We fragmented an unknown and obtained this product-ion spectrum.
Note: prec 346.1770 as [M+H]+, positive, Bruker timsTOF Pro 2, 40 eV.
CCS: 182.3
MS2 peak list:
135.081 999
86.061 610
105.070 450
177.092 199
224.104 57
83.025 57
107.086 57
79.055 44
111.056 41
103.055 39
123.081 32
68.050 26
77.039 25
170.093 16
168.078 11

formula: C18H23N3O4
groups: amide, alcohol, benzene ring, pyrrolidine
smiles: Cc1ccc(OCCC(=O)N2CC(O)CC2c2nc(C)no2)c(C)c1
name: 3-(2,4-dimethylphenoxy)-1-[(2R,4R)-4-hydroxy-2-(3-methyl-1,2,4-oxadiazol-5-yl)pyrrolidin-1-yl]propan-1-one
